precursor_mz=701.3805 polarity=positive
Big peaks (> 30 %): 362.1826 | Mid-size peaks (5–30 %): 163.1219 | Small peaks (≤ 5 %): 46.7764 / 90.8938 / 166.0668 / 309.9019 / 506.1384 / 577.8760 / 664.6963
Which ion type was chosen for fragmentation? [2M+Na]+. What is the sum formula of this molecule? C20H25N3O2. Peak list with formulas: 163.1219 C10H15N2+. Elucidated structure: O=C(NC1CCN(C2CC2)CC1)NC(c1ccccc1)c1ccco1. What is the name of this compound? 1-(1-cyclopropylpiperidin-4-yl)-3-[(furan-2-yl)(phenyl)methyl]urea. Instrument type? Bruker timsTOF Pro 2. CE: 40 eV. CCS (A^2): 277.7.
